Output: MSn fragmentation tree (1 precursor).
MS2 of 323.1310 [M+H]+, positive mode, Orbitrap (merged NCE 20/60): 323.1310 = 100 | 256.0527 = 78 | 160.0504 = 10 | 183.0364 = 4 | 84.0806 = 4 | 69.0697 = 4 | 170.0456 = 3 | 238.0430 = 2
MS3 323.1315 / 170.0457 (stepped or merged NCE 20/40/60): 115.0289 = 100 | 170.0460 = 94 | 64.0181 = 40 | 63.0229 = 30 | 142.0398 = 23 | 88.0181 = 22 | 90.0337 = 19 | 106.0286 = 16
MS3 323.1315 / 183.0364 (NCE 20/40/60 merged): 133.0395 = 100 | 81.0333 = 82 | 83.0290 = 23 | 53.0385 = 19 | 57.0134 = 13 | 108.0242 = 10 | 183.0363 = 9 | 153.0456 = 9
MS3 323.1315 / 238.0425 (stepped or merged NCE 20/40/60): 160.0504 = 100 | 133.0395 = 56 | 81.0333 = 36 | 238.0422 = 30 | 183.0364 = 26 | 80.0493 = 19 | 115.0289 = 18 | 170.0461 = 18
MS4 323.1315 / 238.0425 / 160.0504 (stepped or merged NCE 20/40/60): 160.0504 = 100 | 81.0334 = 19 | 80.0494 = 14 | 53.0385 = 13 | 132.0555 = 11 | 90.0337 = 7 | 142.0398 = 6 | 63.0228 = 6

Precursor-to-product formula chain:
C15H17F2N4O2+, minus C5H11N gives C10H6F2N3O2+, minus C2F2O gives C8H6N3O+
FORMULA	C15H16F2N4O2
SMILES	O=C(c1ncn(-c2ccc(OC(F)F)cc2)n1)N1CCCCC1
